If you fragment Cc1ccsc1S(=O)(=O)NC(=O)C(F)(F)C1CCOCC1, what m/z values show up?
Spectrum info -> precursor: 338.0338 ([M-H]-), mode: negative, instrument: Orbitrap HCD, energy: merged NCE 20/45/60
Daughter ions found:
minor (≤ 5 %)	160.9728,77.9649,190.9273,138.0008,158.0612,128.0508
moderate (5–30 %)	41.9980,97.0111,175.9837,102.9481,146.9375,178.0673
major (> 30 %)	338.0327
